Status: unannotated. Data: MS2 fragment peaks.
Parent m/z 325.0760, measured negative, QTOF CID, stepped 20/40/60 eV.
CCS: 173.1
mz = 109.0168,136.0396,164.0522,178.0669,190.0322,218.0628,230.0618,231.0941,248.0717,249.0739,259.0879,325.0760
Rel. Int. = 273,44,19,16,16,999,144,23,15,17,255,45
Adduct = [M-H]-
Formula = C15H16ClFN2O3
Smiles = c1c(F)cccc1C(CO)NC(=O)CCc1c(C)noc1Cl
